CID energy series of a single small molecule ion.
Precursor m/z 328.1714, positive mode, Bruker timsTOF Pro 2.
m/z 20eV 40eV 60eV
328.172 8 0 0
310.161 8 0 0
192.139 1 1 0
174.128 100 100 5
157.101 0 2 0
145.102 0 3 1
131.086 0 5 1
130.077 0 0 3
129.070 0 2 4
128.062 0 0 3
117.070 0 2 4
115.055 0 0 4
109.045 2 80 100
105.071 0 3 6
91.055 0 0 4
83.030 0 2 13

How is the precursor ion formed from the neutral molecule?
[M+H]+
Peak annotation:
109.045 C7H6F+
Neutral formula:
C20H22FNO2
Give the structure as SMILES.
O=C(Cc1ccccc1F)N1CCC(c2ccccc2CO)CC1
Identified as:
2-(2-fluorophenyl)-1-{4-[2-(hydroxymethyl)phenyl]piperidin-1-yl}ethan-1-one
